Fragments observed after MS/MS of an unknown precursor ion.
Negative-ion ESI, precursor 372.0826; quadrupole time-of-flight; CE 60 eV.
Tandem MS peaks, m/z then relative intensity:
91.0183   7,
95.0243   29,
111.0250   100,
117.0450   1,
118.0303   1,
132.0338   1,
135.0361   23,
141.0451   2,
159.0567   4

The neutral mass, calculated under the [M-H]- assumption, is 372.0826 + 1.0073 = 373.0899 Da.
126 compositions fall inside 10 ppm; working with C18H16FN3O3S (+0.6 ppm; RDBE 12).
Main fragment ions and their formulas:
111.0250 C6H4FO-, loss of C12H11N3O2S
91.0183 C6H3O-, loss of C12H12FN3O2S
Substructure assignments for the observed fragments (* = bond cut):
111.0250 *Oc1ccccc1F
ID: COc1ccc(-c2nsc(NC(=O)C(C)Oc3ccccc3F)n2)cc1  FORMULA: C18H16FN3O3S
